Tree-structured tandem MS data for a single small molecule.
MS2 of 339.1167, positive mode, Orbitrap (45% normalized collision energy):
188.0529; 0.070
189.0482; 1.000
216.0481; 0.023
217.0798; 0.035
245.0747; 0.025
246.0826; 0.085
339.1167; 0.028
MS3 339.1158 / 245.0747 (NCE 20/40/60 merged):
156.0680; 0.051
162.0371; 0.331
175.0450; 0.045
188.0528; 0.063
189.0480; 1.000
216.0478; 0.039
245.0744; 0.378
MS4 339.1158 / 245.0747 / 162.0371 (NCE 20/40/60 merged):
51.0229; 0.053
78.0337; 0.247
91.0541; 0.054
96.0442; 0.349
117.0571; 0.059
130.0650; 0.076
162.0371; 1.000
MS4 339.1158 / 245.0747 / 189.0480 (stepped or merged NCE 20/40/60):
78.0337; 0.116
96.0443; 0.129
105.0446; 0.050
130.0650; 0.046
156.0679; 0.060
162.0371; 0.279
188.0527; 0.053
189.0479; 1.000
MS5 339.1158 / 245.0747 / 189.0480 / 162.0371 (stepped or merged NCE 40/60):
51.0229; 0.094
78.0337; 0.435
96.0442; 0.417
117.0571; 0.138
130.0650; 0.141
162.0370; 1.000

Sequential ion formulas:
C19H19N2O2S+, minus C6H6O gives C13H13N2OS+, minus C4H5NO gives C9H8NS+
C19H19N2O2S+, minus C6H6O gives C13H13N2OS+, minus C3H4O gives C10H9N2S+, minus CHN gives C9H8NS+
Adduct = [M+H]+
Formula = C19H18N2O2S
Smiles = c1ccc(OC(C)C(=O)NCc2ccnc(-c3ccsc3)c2)cc1
